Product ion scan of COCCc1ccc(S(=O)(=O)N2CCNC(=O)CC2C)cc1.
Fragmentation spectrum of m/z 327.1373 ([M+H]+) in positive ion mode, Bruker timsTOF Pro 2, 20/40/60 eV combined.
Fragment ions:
327.1383 100 C15H23N2O4S+
285.1275 30 C13H21N2O3S+
259.1119 79 C11H19N2O3S+
242.0850 26 C11H16NO3S+
135.0809 36 C9H11O+
112.0764 43 C6H10NO+
103.0549 38 C8H7+
69.0337 23 C4H5O+
